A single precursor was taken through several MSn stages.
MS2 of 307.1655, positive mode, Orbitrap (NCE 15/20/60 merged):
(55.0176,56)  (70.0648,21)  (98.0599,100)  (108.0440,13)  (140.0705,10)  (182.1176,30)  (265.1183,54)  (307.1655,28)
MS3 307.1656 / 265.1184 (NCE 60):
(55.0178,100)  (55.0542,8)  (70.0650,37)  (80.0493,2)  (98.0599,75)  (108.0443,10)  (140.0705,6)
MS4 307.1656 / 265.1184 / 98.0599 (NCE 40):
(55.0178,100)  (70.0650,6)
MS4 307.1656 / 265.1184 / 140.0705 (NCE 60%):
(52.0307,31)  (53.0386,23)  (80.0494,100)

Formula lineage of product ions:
C16H23N2O4+, minus C3H6 gives C13H17N2O4+, minus C8H9NO3 gives C5H8NO+
C16H23N2O4+, minus C3H6 gives C13H17N2O4+, minus C6H7NO2 gives C7H10NO2+
Adduct: [M+H]+. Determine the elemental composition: C16H22N2O4. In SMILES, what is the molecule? COc1cc(NC(=O)C2CCCC(=O)N2)ccc1OC(C)C.
